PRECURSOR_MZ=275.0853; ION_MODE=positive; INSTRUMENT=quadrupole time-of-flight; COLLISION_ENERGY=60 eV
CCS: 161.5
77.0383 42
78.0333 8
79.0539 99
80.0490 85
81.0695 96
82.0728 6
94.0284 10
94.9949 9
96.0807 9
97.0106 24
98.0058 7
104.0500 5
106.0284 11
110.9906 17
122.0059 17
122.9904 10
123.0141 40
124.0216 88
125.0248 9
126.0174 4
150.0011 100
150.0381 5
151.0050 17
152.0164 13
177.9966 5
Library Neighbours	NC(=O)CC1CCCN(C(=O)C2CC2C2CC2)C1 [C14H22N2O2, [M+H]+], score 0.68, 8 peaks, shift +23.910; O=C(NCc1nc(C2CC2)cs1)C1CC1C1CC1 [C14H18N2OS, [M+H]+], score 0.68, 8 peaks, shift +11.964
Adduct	[M+H]+
Neutral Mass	274.0776
Formula	C14H14N2O2S
Groups	amide, piperidine, pyrrolidine, furan, thiazole
Smiles	O=C(c1cnc(-c2ccco2)s1)N1CC2CCC1C2
